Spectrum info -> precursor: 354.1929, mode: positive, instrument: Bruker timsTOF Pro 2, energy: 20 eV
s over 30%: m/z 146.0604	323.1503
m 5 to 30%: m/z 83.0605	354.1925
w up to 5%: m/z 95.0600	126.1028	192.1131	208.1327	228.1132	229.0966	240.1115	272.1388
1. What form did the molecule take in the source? [M+H]+
2. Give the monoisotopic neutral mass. 353.1852
3. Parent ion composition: C19H24N5O2+
4. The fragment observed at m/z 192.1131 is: C10H14N3O+
5. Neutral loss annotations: CH5N (methylamine) to 323.1503
6. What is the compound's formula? C19H23N5O2
7. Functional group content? lactam; methoxy; secondary amine; nitrile; benzene ring; imidazole
8. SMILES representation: COc1ccc(CNC2CCC(=O)N(C)C2c2nccn2C)cc1C#N
